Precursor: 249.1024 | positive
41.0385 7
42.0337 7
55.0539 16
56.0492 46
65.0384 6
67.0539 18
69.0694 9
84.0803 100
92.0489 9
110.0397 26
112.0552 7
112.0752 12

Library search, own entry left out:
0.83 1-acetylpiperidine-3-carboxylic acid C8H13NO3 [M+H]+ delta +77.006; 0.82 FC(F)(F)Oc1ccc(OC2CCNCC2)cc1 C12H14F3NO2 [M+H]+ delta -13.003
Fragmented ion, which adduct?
[M+H-H2O]+
Neutral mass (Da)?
266.1067
Deduce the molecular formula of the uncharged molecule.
C13H15FN2O3
Functional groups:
carboxylic acid, urea, benzene ring, piperidine, aryl fluoride
Top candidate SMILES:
O=C(O)C1CCCN(C(=O)Nc2ccccc2F)C1
Which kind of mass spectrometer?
Orbitrap ID-X
Energy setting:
NCE 60
